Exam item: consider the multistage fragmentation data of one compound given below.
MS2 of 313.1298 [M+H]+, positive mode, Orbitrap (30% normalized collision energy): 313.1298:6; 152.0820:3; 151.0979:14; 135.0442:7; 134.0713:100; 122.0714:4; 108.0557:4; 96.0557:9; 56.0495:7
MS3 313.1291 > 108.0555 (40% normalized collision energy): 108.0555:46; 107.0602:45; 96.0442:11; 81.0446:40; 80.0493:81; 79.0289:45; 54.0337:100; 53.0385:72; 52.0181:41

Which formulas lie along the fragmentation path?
C16H17N4O3+ -(C11H11NO3)-> C5H6N3+
- Chemical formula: C16H16N4O3
- Molecule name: 2-(2H-1,3-benzodioxol-5-yl)-1-{3-[(pyrimidin-4-yl)amino]azetidin-1-yl}ethan-1-one
- Compound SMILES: O=C(Cc1ccc2c(c1)OCO2)N1CC(Nc2ccncn2)C1
